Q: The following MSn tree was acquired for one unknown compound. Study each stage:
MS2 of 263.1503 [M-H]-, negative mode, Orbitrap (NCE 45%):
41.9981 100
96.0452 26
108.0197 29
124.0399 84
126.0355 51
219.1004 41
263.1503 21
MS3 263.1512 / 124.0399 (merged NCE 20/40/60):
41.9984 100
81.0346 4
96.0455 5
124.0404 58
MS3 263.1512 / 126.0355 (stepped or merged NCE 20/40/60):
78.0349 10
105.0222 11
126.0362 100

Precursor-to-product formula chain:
C13H19N4O2-, minus C7H13N3 gives C6H6NO2-
FORMULA	C13H20N4O2
SMILES	CC(C)Cn1cc(NC(=O)C2CCNC(=O)C2)cn1
